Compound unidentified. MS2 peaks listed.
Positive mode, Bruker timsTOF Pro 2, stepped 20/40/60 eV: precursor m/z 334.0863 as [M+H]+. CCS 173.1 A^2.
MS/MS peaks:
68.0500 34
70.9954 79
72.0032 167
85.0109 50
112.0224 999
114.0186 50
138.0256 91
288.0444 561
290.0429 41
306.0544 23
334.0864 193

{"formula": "C15H15N3O4S", "name": "ethyl 6-methyl-3-[(4-methyl-1,3-thiazol-2-yl)methyl]-4-oxo-3H,4H-furo[2,3-d]pyrimidine-5-carboxylate", "smiles": "CCOC(=O)c1c(C)oc2ncn(Cc3nc(C)cs3)c(=O)c12"}
